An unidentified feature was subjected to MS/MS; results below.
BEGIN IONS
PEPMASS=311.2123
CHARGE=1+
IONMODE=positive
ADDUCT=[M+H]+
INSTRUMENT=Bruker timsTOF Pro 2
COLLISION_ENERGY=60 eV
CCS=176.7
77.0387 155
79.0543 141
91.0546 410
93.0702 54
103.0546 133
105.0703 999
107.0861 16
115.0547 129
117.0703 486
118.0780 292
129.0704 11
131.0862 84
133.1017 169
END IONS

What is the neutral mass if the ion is [M+H]+? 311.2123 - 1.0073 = 310.2050 Da.
10 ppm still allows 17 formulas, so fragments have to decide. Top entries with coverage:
C20H26N2O +1.6 ppm, 100%
C17H27FN2O2 -2.0 ppm, 95%
C18H31O2P -3.7 ppm, 95%
C13H23FN8 +6.6 ppm, 100%
C17H30N2OS -9.2 ppm, 95%
Product-ion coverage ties C20H26N2O with C13H23FN8; formula assigned as C20H26N2O (+1.6 ppm, RDBE 9).
Annotated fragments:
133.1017 C10H13+, loss of C10H14N2O
118.0780 C9H10+, loss of C11H17N2O
117.0703 C9H9+, loss of C11H18N2O
105.0703 C8H9+, loss of C12H18N2O
91.0546 C7H7+, loss of C13H20N2O; benzyl/tropylium
Each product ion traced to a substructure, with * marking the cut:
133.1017 *Cc1ccc(C(C)C)cc1
118.0780 *c1ccc(C(C)C)cc1
117.0703 *c1ccc(C(C)C)cc1
105.0703 *CCc1ccccc1
The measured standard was 3-methyl-1-(2-phenylethyl)-3-{[4-(propan-2-yl)phenyl]methyl}urea (C20H26N2O), SMILES CC(C)c1ccc(CN(C)C(=O)NCCc2ccccc2)cc1.
